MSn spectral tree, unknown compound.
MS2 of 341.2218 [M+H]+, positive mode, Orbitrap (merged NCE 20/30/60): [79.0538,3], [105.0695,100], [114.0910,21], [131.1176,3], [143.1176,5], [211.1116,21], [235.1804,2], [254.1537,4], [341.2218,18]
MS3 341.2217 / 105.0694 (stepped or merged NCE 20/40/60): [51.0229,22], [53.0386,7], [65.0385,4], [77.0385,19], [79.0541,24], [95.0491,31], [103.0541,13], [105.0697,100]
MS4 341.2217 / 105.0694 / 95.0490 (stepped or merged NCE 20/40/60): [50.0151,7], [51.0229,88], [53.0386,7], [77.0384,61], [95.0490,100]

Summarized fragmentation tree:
C21H29N2O2+, minus C13H20N2O2 gives C8H9+
Which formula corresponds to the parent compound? C21H28N2O2. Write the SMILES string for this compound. Cc1ccc(COc2ccccc2CNCCN2CCOCC2)cc1. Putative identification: N-{2-[(4-methylbenzyl)oxy]benzyl}-2-(morpholin-4-yl)ethanamine.
